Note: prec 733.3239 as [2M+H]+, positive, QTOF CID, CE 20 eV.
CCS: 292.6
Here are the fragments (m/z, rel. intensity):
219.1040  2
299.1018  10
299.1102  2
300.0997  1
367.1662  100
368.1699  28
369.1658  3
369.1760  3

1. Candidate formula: C21H22N2O4
2. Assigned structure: COc1cc(C(=O)Nc2ccc3c(c2)C(=O)NC3)ccc1OC1CCCC1
3. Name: 4-(cyclopentyloxy)-3-methoxy-N-(3-oxo-2,3-dihydro-1H-isoindol-5-yl)benzamide
